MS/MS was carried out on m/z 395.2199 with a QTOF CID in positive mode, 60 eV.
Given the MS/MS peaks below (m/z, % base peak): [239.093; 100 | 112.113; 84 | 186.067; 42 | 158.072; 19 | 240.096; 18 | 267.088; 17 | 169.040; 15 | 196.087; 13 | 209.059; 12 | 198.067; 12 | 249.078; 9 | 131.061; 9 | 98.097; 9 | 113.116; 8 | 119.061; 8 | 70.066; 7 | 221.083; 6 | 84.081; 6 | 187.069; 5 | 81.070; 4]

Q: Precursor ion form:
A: [M+H]+
Q: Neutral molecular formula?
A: C21H26N6O2
Q: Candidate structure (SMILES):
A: CC1CCC(CNC(=O)CCc2nc3c(cnn3-c3ccccc3)c(=O)[nH]2)N1C
